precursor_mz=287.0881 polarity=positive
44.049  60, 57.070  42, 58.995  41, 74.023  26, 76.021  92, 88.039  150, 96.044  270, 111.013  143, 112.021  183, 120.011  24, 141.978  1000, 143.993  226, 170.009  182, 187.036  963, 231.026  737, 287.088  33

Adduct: [M+H]+
Neutral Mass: 286.0810
Formula: C12H18N2O2S2
Precursor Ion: C12H19N2O2S2+
Fragments: 231.026 C8H11N2O2S2+; 187.036 C7H11N2S2+; 170.009 C7H8NS2+; 143.993 C5H6NS2+; 141.978 C5H4NS2+; 112.021 C5H6NS+; 96.044 C5H6NO+; 88.039 C3H6NO2+
Diagnostic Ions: 57.070 = butyl cation
Rdbe: 5
Smiles: CC(C)(C)OC(=O)NCCSSc1ccccn1
Instrument: Orbitrap ID-X
Collision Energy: stepped or merged NCE 15/20/60
